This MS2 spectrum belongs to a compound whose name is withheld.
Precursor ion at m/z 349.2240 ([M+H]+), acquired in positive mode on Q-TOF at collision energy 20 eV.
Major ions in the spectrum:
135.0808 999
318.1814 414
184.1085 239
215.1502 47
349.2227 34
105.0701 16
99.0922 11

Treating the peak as [M+H]+ leaves a neutral of 349.2240 - 1.0073 = 348.2167 Da.
Mass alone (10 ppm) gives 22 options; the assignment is C18H28N4O3, error +1.7 ppm, RDBE 7.
The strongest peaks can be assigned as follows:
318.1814 C17H24N3O3+, loss of methylamine (CH5N)
215.1502 C9H19N4O2+, loss of C9H10O
184.1085 C8H14N3O2+, loss of C10H15NO
135.0808 C9H11O+, loss of C9H18N4O2
Identification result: 1-(3-{4-[1-(2-methoxyphenyl)ethyl]piperazin-1-yl}propanoyl)-3-methylurea (C18H28N4O3) with SMILES CNC(=O)NC(=O)CCN1CCN(C(C)c2ccccc2OC)CC1.
Note: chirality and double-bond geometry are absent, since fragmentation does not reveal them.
